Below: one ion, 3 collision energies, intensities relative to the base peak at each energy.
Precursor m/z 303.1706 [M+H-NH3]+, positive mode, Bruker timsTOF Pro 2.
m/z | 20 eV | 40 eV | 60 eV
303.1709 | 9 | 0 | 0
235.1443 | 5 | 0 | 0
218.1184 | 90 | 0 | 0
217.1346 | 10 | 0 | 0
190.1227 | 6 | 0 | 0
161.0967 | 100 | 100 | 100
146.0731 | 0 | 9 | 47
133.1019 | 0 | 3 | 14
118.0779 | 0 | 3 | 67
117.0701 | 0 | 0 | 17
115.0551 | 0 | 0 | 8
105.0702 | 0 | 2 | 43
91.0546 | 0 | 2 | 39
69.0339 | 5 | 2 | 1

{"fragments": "218.1184 C13H16NO2+, 217.1346 C13H17N2O+, 161.0967 C11H13O+, 146.0731 C10H10O+, 133.1019 C10H13+, 118.0779 C9H10+, 117.0701 C9H9+", "formula": "C17H25N3O3", "smiles": "c1cc(C(C)(C)C)ccc1C(=O)NCC(=O)NC(C)CC(N)=O"}
